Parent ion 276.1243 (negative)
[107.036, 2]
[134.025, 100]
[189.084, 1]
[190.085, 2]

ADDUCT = [M-H]-
NEUTRAL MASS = 277.1314
FORMULA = C15H19NO4
RDBE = 7
GROUPS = ester; amide; benzene ring
SMILES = CCOC(=O)COc1cccc(NC(=O)C2CCC2)c1
INSTRUMENT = Bruker timsTOF Pro 2
COLLISION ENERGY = 40 eV
CCS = 169.0
